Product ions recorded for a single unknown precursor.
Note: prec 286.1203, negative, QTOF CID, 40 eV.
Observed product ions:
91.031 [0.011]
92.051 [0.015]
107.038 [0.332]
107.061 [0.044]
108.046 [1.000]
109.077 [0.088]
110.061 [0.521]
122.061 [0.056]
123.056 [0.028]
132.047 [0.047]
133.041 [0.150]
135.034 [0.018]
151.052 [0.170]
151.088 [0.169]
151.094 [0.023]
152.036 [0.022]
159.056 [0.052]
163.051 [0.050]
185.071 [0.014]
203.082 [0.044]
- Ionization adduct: [M-H]-
- What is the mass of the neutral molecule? 287.1270
- Assigned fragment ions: 110.061 C6H8NO-; 108.046 C6H6NO-; 107.038 C6H5NO-
- m/z 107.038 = C6H5NO-
- The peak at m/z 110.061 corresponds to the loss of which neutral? C9H8N2O2
- What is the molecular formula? C15H17N3O3
- Rings/DBs: 9
- Groups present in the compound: amide; phenol; pyridine; pyrrolidine
- Structure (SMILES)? n1cc(C)c(O)c(C(=O)N2CCCC2c2cc(C)no2)c1
